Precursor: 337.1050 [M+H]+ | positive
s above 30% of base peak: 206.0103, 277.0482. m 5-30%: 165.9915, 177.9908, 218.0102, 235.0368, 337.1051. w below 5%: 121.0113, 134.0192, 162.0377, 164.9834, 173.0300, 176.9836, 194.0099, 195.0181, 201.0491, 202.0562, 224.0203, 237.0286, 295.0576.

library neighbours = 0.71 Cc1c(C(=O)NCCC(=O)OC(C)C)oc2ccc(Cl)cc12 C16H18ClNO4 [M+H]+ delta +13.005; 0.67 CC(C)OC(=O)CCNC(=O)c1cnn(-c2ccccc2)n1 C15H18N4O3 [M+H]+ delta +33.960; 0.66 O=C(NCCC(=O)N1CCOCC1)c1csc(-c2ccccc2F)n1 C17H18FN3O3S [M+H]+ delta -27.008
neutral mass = 336.0966
formula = C16H20N2O2S2
precursor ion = C16H21N2O2S2+
groups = amide, thiophene, thiazole
smiles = c12cc(-c3csc(COC(C)C)n3)sc1CCN(C(C)=O)C2
instrument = Bruker timsTOF Pro 2
collision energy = stepped 20/40/60 eV
ccs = 186.1
